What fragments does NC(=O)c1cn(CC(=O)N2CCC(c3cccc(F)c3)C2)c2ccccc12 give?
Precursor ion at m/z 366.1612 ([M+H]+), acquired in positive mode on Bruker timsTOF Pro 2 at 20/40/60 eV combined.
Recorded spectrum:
130.066 999
323.156 364
366.161 165
349.135 127
132.081 55
103.055 53
149.077 40
109.045 33
Ion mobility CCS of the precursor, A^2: 189.0
